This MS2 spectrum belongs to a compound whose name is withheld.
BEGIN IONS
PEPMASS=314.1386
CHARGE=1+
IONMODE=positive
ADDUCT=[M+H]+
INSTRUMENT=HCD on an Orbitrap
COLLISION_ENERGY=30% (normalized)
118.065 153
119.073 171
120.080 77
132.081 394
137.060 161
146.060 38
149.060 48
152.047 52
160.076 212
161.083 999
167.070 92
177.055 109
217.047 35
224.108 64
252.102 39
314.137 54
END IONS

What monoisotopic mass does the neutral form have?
313.1314
Ion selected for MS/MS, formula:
C18H20NO4+
The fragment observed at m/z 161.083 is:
C10H11NO+
Deduce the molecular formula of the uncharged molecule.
C18H19NO4
Can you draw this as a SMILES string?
COc1cc(CO)ccc1OCC(=O)N1CCc2ccccc21
